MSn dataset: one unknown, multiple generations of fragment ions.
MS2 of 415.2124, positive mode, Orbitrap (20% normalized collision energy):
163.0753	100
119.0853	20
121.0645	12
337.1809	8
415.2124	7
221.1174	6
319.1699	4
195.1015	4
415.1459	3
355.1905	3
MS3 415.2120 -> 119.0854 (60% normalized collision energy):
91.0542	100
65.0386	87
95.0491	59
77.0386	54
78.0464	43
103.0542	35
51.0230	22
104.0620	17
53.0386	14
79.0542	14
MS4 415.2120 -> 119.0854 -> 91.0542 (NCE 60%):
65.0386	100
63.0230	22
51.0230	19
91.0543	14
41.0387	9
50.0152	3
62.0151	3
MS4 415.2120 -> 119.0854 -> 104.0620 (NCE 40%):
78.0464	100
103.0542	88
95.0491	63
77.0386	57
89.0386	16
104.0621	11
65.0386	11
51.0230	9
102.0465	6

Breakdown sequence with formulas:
C24H31O6+ -(C15H20O6)-> C9H11+ -(C2H4)-> C7H7+
C24H31O6+ -(C15H20O6)-> C9H11+ -(CH3)-> C8H8+
- Adduct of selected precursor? [M+H]+
- Formula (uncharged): C24H30O6
- Compound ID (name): Eplerenone
- Inferred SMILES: C1CC2C3C(C(=O)OC)CC4=CC(=O)CCC4(C)C34OC4CC2(C)C12CCC(=O)O2
